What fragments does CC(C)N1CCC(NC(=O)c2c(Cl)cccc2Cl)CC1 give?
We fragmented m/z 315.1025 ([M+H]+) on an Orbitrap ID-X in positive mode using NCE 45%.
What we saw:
# tall [above 30% of base peak]
84.0806 [C5H10N+]; 126.1277 [C8H16N+]; 172.9560 [C7H3Cl2O+]
# medium [5-30%]
55.0541 [C4H7+]; 56.0493 [C3H6N+]; 256.0300 [C12H12Cl2NO+]
# short [below 5%]
67.0540 [C5H7+]; 72.0806 [C4H10N+]; 124.1121 [C8H14N+]; 189.9826 [C7H6Cl2NO+]; 315.1043 [C15H21Cl2N2O+]
